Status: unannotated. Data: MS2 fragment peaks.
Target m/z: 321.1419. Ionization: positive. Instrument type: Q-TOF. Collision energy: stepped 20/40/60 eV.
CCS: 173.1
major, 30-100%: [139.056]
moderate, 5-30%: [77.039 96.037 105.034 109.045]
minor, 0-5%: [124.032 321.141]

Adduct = [M+H]+
Formula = C17H18F2N2O2
Smiles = COc1ccc(CN(C)C(=O)NCc2ccc(F)cc2)cc1F
Name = 3-[(3-fluoro-4-methoxyphenyl)methyl]-1-[(4-fluorophenyl)methyl]-3-methylurea
